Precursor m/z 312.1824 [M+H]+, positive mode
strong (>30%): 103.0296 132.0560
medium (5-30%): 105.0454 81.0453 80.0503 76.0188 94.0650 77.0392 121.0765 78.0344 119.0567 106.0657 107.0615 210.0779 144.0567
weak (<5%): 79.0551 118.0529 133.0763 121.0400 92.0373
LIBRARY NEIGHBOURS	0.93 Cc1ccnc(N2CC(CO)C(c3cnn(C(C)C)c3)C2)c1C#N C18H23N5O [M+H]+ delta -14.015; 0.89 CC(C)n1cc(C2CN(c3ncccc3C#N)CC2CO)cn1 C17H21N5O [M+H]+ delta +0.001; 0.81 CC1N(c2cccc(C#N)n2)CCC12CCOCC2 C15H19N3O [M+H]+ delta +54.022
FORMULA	C17H21N5O
SMILES	CC(C)n1cc(C2CN(c3cccc(C#N)n3)CC2CO)cn1
INSTRUMENT	Bruker timsTOF Pro 2
COLLISION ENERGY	60 eV
CCS	172.9
